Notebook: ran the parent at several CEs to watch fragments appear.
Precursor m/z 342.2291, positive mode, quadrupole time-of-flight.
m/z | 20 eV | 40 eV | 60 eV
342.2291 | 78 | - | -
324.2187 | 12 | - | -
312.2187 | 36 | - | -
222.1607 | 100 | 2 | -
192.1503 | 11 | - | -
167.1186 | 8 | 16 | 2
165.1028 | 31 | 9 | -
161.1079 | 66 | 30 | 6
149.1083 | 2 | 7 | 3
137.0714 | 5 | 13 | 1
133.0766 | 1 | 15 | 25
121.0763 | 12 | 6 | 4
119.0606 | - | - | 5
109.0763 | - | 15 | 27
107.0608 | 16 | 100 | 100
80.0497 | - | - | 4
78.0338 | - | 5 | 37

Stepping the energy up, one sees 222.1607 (C12H20N3O+) lose its lead to 107.0608 (C6H7N2+).
{"adduct": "[M+H]+", "fragments": "324.2187 C19H26N5+, 312.2187 C18H26N5+, 222.1607 C12H20N3O+, 192.1503 C11H18N3+, 167.1186 C9H15N2O+, 165.1028 C9H13N2O+, 161.1079 C10H13N2+, 137.0714 C7H9N2O+", "formula": "C19H27N5O", "smiles": "Cc1nn(C)cc1C1OCCC1NC1CCN(c2ccccn2)CC1", "name": "N-[(2R,3S)-2-(1,3-dimethyl-1H-pyrazol-4-yl)oxolan-3-yl]-1-(pyridin-2-yl)piperidin-4-amine"}
